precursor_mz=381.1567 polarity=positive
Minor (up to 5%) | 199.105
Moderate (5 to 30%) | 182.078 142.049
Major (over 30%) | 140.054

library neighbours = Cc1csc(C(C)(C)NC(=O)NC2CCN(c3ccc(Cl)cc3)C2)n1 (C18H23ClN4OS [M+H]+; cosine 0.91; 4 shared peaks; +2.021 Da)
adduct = [M+H]+
formula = C18H22F2N4OS
precursor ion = C18H23F2N4OS+
fragments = 182.078 C10H10F2N+
smiles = Cc1csc(C(C)(C)NC(=O)NC2CCN(c3c(F)cccc3F)C2)n1
instrument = Bruker timsTOF Pro 2
collision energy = 40 eV
ccs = 186.8
